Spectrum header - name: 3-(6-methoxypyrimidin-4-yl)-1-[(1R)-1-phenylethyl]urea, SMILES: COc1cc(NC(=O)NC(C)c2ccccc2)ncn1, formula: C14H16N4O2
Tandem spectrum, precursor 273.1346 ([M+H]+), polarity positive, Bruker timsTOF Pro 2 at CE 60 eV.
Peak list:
68.013   0.04, 77.039   0.71, 79.054   0.45, 85.040   0.14
103.055   0.56, 105.070   1.00, 111.019   0.11, 152.046   0.04
Collision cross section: 161.5
